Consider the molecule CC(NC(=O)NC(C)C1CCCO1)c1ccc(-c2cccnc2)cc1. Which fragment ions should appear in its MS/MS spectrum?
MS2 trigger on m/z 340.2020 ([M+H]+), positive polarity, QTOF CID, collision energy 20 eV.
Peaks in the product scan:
```text
- 99.0815(192) <C6H11O+>
- 116.1082(623) <C6H14NO+>
- 182.0976(122) <C13H12N+>
- 225.1032(643) <C14H13N2O+>
- 340.2034(999) <C20H26N3O2+>
```
Collision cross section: 186.1
